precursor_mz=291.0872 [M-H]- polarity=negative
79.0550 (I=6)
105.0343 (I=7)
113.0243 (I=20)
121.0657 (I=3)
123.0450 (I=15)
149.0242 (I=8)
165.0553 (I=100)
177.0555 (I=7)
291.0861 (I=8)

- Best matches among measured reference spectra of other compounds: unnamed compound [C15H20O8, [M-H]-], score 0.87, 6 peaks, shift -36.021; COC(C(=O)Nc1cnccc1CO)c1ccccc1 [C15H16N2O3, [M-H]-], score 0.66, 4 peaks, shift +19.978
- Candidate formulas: C15H16O6 (-0.7 ppm), C16H20OS2 (-3.7 ppm), C10H16F4O5 (+3.7 ppm); 24 CHNOPSFCl formulas within 5 ppm
- Which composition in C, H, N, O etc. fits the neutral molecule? C15H16O6
- What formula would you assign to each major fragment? 177.0555 C10H9O3-, 165.0553 C9H9O3-, 149.0242 C8H5O3-, 123.0450 C7H7O2-, 121.0657 C8H9O-, 113.0243 C5H5O3-, 105.0343 C7H5O-, 79.0550 C6H7-
- The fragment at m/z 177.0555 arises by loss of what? C5H6O3
- Compound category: Organooxygen compounds / Carbonyl compounds
- What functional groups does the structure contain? lactone; ketone; phenol; benzene ring
- Any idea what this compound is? Peniphenone D
- Structural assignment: CC(=O)c1cc(C)c(O)c(CC2=C(O)C(C)OC2=O)c1O
- What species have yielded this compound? Penicillium dipodomyicola
- Which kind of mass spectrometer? Orbitrap ID-X
- Collision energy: merged NCE 20/30/60
